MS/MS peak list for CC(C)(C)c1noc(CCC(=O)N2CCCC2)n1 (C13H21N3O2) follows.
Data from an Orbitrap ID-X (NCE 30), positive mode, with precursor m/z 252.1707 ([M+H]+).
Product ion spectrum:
dominant (> 30 %) at m/z 154.086.
intermediate (5–30 %) at m/z 57.070,252.171,126.091.
minor (≤ 5 %) at m/z 100.039,72.081.
